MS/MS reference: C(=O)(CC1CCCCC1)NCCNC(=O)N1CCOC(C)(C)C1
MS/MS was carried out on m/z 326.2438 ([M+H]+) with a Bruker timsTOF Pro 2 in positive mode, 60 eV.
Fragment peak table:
Peak: 70.029 / 30.5 [C3H4NO+]
Peak: 73.065 / 13.6 [C4H9O+]
Peak: 81.070 / 9.0 [C6H9+]
Peak: 83.086 / 8.5 [C6H11+]
Peak: 87.055 / 100.0 [C3H7N2O+]
Peak: 97.101 / 43.4 [C7H13+]
Peak: 98.097 / 27.6 [C6H12N+]
Peak: 113.072 / 11.3 [C5H9N2O+]
Peak: 116.107 / 70.2 [C6H14NO+]
Peak: 141.103 / 8.2 [C7H13N2O+]
Peak: 168.138 / 12.6 [C10H18NO+]
Peak: 185.129 / 48.7 [C9H17N2O2+]
